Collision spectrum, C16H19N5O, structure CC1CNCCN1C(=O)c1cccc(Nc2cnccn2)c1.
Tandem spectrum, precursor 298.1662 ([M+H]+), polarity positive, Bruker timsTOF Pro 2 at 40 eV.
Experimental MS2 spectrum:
- short, up to 5%: 92.049 116.050 169.063
- medium, 5 to 30%: 143.061
- tall, over 30%: 170.072 198.067
Ion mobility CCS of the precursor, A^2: 172.3
